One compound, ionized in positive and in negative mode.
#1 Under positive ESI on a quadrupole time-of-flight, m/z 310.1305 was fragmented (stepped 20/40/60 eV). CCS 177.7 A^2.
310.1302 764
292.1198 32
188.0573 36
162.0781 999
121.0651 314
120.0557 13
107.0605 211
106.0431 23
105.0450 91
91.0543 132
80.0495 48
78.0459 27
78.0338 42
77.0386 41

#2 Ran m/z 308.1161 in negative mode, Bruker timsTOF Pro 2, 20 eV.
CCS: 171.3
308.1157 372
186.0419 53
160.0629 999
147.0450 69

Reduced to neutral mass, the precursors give 309.1232 from 310.1305 as [M+H]+, 309.1234 from 308.1161 as [M-H]-.
What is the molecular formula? C16H15N5O2
Fragment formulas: from the [M-H]- precursor, 186.0419 C8H4N5O-; 160.0629 C7H6N5-; 147.0450 C9H7O2-
Tentative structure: COc1cccc(CC(=O)Nc2nnc(-c3ccccn3)[nH]2)c1
